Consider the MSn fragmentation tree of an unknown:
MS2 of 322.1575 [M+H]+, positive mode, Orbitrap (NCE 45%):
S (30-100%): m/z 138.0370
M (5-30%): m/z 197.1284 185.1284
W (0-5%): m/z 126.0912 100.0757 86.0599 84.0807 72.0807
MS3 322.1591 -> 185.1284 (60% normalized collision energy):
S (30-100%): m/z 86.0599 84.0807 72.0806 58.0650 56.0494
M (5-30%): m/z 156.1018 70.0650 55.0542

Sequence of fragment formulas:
C16H24N3O2S+ -(C7H7NS)-> C9H17N2O2+
1. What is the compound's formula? C16H23N3O2S
2. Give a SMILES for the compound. O=C(C1CN(Cc2nc3c(s2)CCC3)CCO1)N1CCCC1
